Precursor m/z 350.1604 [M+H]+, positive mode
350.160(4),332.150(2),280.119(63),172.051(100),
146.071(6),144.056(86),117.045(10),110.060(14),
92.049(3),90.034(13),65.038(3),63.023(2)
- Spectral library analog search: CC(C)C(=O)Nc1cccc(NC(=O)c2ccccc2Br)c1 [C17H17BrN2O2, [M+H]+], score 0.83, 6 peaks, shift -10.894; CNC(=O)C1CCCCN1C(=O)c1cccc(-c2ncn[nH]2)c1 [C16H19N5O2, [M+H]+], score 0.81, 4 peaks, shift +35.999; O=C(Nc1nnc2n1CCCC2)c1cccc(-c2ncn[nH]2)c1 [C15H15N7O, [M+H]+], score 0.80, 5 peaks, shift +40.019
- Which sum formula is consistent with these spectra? C19H19N5O2
- What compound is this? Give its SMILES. CC(C)C(=O)Nc1cccc(NC(=O)c2cccc(-c3ncn[nH]3)c2)c1
- MS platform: Orbitrap ID-X, MSn scans merged into one pseudo-MS2
- CE: NCE 20/30/40/60 merged
